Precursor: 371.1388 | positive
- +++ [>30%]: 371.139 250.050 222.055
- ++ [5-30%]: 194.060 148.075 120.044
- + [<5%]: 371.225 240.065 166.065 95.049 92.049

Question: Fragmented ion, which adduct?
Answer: [M+H-H2O]+
Question: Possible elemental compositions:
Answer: C21H22F2N2OS (0.0 ppm), C23H20N2O4 (-0.6 ppm), C10H19F3N8O5 (-2.5 ppm), C26H19F3 (-4.6 ppm), C21H25O5P (-4.8 ppm); 67 CHNOPSFCl formulas within 5 ppm
Question: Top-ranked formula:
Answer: C23H20N2O4
Question: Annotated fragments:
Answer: 250.050 C15H8NO3+; 222.055 C14H8NO2+; 194.060 C13H8NO+; 148.075 C9H10NO+; 120.044 C7H6NO+
Question: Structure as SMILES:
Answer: O=C(O)c1ccccc1C(=O)Nc1cccc(C(=O)N(CC)c2ccccc2)c1
Question: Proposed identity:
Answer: 2-({3-[(ETHYLANILINO)CARBONYL]ANILINO}CARBONYL)-BENZOIC ACID
Question: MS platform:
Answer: Orbitrap ID-X
Question: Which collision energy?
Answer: merged NCE 20/45/60
